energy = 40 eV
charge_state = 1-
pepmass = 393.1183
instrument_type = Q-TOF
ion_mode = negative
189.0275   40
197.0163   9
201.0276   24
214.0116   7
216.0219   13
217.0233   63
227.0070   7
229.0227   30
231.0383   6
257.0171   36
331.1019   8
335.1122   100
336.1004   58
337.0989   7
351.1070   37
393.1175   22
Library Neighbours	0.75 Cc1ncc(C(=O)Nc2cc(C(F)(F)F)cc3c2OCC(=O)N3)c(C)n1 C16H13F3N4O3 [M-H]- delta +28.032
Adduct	[M-H]-
Formula	C18H17F3N4O3
Smiles	O1CC(=O)Nc2cc(C(F)(F)F)cc(NC(=O)c3cnc(C)nc3C(C)C)c21
